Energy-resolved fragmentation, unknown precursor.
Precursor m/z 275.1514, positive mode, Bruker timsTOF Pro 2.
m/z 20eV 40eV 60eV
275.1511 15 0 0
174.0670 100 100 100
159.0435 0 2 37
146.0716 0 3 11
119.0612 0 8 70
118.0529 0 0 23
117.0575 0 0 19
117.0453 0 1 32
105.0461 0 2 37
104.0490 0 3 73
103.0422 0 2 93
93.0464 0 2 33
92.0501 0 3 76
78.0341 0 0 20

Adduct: [M+H]+
Deduce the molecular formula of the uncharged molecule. C14H18N4O2
Identify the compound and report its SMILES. Cn1ncc(C(=O)NCC2CCOC2)c1-n1cccc1
Identify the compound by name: 1-methyl-N-[(oxolan-3-yl)methyl]-5-(1H-pyrrol-1-yl)-1H-pyrazole-4-carboxamide
